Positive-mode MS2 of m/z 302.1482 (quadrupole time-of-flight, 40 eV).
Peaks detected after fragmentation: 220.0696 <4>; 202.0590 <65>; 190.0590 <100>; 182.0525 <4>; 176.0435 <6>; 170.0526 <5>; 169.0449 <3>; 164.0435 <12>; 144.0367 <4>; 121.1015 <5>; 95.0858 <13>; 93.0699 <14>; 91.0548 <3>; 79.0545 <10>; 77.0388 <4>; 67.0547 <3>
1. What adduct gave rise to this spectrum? [M+H]+
2. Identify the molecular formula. C14H18F3N3O
3. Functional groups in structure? aniline nitrogen; pyrimidine; trifluoromethyl
4. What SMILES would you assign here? FC(F)(F)c1ccnc(NC2CCOC3(CCCC3)C2)n1
